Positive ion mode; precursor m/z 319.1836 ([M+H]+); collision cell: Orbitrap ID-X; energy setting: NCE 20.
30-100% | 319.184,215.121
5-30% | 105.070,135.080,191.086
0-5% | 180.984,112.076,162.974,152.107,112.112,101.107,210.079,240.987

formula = C18H26N2OS
rdbe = 7
smiles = CC(c1ccccc1)N1CCCC(C(=O)N2CCSCC2)C1
